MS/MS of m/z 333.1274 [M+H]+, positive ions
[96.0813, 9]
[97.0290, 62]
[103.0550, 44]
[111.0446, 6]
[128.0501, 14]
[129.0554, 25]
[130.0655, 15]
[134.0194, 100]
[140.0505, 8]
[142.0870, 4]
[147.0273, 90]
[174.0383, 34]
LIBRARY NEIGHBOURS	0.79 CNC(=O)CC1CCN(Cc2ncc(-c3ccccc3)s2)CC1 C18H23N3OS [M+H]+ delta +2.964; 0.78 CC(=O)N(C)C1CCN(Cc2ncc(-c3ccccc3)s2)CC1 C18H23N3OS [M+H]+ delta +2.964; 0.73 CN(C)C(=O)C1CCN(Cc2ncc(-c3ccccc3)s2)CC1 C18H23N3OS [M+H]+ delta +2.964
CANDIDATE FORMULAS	C25H16O (0.0 ppm), C17H20N2O3S (+2.0 ppm), C17H23ClF2S (+7.3 ppm); 73 CHNOPSFCl formulas within 10 ppm
FORMULA	C17H20N2O3S
GROUPS	carboxylic acid; methoxy; tertiary amine; benzene ring; pyrrolidine; thiazole
SMILES	COCC1(C(=O)O)CCN(Cc2ncc(-c3ccccc3)s2)C1
NAME	3-(methoxymethyl)-1-[(5-phenyl-1,3-thiazol-2-yl)methyl]pyrrolidine-3-carboxylic acid
INSTRUMENT	Bruker timsTOF Pro 2
COLLISION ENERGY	60 eV
CCS	180.7
